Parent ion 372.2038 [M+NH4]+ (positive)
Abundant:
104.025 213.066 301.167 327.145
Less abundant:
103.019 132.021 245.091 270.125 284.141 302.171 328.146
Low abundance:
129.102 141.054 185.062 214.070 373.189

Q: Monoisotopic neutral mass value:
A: 354.1692
Q: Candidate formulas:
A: C19H22N4O3 (+2.2 ppm), C15H26F3N2O2P (+4.4 ppm), C17H32Cl2O3 (-8.1 ppm), C9H23ClF4N8 (+8.3 ppm); 52 CHNOPSFCl formulas within 10 ppm
Q: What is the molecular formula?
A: C19H22N4O3
Q: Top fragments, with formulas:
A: 327.145 C17H19N4O3+, 301.167 C16H21N4O2+, 213.066 C12H9N2O2+
Q: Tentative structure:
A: Cc1ccc(-n2[nH]c(C(=O)NC3CCC(=O)NC34CCC4)cc2=O)cc1
Q: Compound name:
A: 1-(4-methylphenyl)-5-oxo-N-{6-oxo-5-azaspiro[3.5]nonan-9-yl}-2,5-dihydro-1H-pyrazole-3-carboxamide
Q: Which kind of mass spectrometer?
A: Bruker timsTOF Pro 2
Q: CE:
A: 20/40/60 eV combined
Q: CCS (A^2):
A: 203.8
